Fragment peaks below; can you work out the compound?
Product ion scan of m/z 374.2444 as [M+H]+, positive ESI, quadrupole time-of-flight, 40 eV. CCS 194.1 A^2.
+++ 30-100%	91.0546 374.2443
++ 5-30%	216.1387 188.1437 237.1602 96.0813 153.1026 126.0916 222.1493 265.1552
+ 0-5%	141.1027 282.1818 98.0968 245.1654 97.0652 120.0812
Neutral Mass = 373.2365
Precursor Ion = C21H32N3O3+
Fragments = 216.1387 C14H18NO+; 188.1437 C13H18N+; 91.0546 C7H7+
Diagnostic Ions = 91.0546 = benzyl/tropylium
Formula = C21H31N3O3
Rdbe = 8
Groups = amide, tertiary amine, benzene ring, piperidine
Smiles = c1(CN2CCC(C)(C(=O)NCC3(C(N)=O)CCOCC3)CC2)ccccc1
